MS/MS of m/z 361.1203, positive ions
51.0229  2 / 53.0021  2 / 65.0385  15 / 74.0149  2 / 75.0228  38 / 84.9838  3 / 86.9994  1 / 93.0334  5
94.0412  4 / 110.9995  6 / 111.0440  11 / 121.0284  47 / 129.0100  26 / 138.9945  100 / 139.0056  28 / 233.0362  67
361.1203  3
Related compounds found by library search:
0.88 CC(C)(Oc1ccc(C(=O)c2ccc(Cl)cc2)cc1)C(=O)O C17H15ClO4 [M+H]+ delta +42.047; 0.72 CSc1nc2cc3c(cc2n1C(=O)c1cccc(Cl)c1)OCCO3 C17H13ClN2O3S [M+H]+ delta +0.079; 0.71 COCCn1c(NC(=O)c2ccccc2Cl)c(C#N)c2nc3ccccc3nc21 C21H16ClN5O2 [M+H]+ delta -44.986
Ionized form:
[M+H]+
From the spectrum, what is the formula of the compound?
C20H21ClO4
State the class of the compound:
Benzenoids > Benzene and substituted derivatives > Benzophenones
Any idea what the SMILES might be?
CC(C)OC(=O)C(C)(C)Oc1ccc(C(=O)c2ccc(Cl)cc2)cc1
Structure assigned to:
fenofibrate
Which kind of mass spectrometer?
Orbitrap ID-X, MSn scans merged into one pseudo-MS2
Collision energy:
stepped or merged NCE 20/30/40/60
